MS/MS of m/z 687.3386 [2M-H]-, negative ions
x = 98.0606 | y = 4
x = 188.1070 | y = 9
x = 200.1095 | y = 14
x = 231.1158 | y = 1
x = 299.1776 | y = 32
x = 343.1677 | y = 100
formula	C19H24N2O4
precursor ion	C38H47N4O8-
fragments	343.1677 C19H23N2O4-, 299.1776 C18H23N2O2-, 200.1095 C13H14NO-, 188.1070 C12H14NO-, 98.0606 C5H8NO-
rdbe	9
groups	carboxylic acid, amide, lactam, benzene ring, piperidine
smiles	O=C(O)C1CCN(C(=O)c2ccc(CN3CCCCC3=O)cc2)CC1
instrument	Bruker timsTOF Pro 2
collision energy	60 eV
ccs	260.0
